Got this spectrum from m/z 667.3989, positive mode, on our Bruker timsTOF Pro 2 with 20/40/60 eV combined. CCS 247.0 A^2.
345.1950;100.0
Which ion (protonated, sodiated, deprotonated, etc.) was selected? [2M+Na]+
Mass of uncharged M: 322.2045
Which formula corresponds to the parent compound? C21H26N2O
